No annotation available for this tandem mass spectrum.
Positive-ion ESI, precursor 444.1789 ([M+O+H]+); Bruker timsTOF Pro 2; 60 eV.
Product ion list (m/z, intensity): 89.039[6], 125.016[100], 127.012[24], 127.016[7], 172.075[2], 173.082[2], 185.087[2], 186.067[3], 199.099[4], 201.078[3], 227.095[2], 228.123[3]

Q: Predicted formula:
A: C22H26ClN5O2
Q: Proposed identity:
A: ethyl 4-{4-[(4-chlorophenyl)methyl]piperazin-1-yl}-1,3-dimethyl-1H-pyrazolo[3,4-b]pyridine-5-carboxylate
Q: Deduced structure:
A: CCOC(=O)c1cnc2c(c(C)nn2C)c1N1CCN(Cc2ccc(Cl)cc2)CC1
